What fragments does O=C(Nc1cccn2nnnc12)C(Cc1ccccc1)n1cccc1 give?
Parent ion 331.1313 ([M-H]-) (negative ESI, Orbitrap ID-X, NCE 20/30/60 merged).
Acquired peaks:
41.9979 128 CNO-
66.0342 564 C4H4N-
91.0293 22 C5H3N2-
105.0323 555
106.0163 93
106.0401 422
107.0242 20
132.0193 94
133.0271 999
134.0349 54
193.0756 260 C13H9N2-
236.0812 611
260.1173 41
264.0874 52 C14H10N5O-
303.1231 222
331.1292 168 C18H15N6O-
